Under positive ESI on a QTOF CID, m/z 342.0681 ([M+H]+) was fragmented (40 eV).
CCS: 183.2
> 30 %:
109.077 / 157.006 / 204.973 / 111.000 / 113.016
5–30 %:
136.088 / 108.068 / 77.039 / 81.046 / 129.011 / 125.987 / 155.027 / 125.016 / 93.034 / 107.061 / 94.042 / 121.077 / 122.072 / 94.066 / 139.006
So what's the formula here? C14H16ClN3O3S. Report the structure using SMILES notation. COc1cc(Cl)ccc1S(=O)(=O)N1Cc2c[nH]nc2C(C)C1. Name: 5-(4-chloro-2-methoxybenzenesulfonyl)-7-methyl-2H,4H,5H,6H,7H-pyrazolo[4,3-c]pyridine.
